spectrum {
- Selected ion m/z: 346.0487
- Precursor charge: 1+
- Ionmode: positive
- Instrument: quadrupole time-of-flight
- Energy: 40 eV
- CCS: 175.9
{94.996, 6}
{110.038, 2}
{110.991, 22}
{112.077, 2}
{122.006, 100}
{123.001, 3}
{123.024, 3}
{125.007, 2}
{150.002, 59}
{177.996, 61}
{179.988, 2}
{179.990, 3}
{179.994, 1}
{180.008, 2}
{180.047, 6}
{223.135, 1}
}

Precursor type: [M+H]+
Calc. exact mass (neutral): 345.0419
Which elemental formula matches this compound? C15H11N3O5S
Major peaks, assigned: 177.996 C8H4NO2S+, 150.002 C7H4NOS+, 122.006 C6H4NS+
Notes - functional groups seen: amide; methoxy; nitro; benzene ring; thiophene
Which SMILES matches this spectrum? COc1ccc([N+](=O)[O-])cc1NC(=O)c1ncoc1-c1cccs1
